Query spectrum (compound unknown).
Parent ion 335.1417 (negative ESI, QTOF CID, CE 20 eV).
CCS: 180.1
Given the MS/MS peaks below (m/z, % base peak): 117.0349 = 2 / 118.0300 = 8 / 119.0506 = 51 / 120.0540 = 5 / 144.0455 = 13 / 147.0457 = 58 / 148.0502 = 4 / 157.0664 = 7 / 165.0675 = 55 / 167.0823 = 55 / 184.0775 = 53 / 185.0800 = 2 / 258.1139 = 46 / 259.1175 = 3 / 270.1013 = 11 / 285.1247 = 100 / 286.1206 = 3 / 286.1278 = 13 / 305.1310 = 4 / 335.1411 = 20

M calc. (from [M-H]-): 335.1417 + 1.0073 = 336.1490 Da
Taking C17H21FN2O4 from the 51 candidates at 10 ppm (+1.3 ppm error, RDBE 8).
Reading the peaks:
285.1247 C16H17N2O3-, loss of CH3FO
270.1013 C15H14N2O3-, loss of C2H6FO
258.1139 C15H16NO3-, loss of C2H4FNO
167.0823 C8H11N2O2-, loss of C9H9FO2
165.0675 C8H9N2O2-, loss of C9H11FO2
144.0455 C9H6NO-, loss of C8H14FNO3
119.0506 C8H7O-, loss of C9H13FN2O3
Compound: N-[3-(2-fluorophenyl)oxetan-3-yl]-1-(2-methoxyethyl)-5-oxopyrrolidine-3-carboxamide. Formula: C17H21FN2O4. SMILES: COCCN1CC(C(=O)NC2(c3ccccc3F)COC2)CC1=O.
